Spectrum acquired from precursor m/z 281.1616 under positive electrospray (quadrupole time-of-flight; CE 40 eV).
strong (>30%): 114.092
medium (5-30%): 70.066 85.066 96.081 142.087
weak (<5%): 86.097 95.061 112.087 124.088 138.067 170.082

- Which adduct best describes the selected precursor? [M+H]+
- What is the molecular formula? C13H20N4O3
- Structural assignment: Cc1c(NC(=O)CN2CCCCC(O)C2=O)cnn1C
- Proposed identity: N-(1,5-dimethyl-1H-pyrazol-4-yl)-2-(3-hydroxy-2-oxoazepan-1-yl)acetamide
